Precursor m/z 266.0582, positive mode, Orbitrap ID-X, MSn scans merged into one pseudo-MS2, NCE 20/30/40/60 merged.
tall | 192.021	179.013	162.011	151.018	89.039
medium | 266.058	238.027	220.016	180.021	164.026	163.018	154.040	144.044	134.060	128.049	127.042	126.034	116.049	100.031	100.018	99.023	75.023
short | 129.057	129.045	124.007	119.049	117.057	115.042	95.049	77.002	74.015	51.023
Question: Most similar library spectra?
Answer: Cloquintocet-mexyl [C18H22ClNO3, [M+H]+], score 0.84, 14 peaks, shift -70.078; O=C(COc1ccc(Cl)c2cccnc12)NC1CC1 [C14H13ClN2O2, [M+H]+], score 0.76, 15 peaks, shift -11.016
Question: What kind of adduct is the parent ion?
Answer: [M+H]+
Question: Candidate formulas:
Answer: C6H11F4N3O2S (+0.4 ppm), C13H12ClNO3 (+1.3 ppm), C11H14ClF2NS (+2.1 ppm), C8H15ClF3NOS (-2.2 ppm), C9H10F3N3OS (+4.7 ppm); 18 CHNOPSFCl formulas within 5 ppm
Question: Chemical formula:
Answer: C13H12ClNO3
Question: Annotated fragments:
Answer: 238.027 C11H9ClNO3+, 220.016 C11H7ClNO2+, 192.021 C10H7ClNO+, 162.011 C9H5ClN+, 144.044 C9H6NO+, 127.042 C9H5N+, 126.034 C9H4N+, 116.049 C8H6N+
Question: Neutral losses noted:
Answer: C2H4 (ethylene) to 238.027; C2H6O (ethanol) to 220.016
Question: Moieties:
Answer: ester, benzene ring, pyridine, aryl chloride
Question: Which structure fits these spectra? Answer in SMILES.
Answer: CCOC(=O)COc1ccc(Cl)c2cccnc12
